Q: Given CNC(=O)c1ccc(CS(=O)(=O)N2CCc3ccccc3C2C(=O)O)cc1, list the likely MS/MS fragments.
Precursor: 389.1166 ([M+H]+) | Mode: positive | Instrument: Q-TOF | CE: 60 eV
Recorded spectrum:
Product m/z | 77.0394 | 89.0394 | 90.0472 | 91.0544 | 107.0498 | 118.0419 | 119.0738 | 120.0814 | 130.0658 | 148.0763 | 149.0833
intensity | 26 | 21 | 115 | 81 | 55 | 108 | 24 | 999 | 65 | 29 | 24
annotation | C6H5+ | C7H5+ | C7H6+ | C7H7+ | C7H7O+ | C8H6O+ | C8H9N+ | C8H10N+ | C9H8N+ | C9H10NO+ | C9H11NO+
